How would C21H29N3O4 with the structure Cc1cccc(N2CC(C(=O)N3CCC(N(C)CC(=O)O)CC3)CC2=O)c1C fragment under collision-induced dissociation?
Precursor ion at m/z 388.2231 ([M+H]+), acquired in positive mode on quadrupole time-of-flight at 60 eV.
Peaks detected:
strong (>30%): 134.097 [C9H12N+]
medium (5-30%): 84.082 [C5H10N+] 105.071 [C8H9+] 146.061 [C9H8NO+] 188.108 [C12H14NO+]
weak (<5%): 77.040 [C6H5+] 79.055 [C6H7+] 91.055 [C7H7+] 103.055 [C8H7+] 107.086 [C8H11+] 119.075 [C8H9N+] 128.071 [C6H10NO2+] 132.082 [C9H10N+] 144.082 [C10H10N+] 145.089 [C10H11N+] 174.128 [C12H16N+]
